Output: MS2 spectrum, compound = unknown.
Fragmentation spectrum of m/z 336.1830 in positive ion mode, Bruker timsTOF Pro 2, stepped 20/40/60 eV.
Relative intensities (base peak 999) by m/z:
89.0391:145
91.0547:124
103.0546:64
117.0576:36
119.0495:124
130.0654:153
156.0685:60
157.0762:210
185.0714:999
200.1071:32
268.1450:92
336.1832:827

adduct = [M+H]+
formula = C19H21N5O
smiles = c1ccc(C(=O)N2CCCC(n3cccn3)C2)cc1Cn1ccnc1
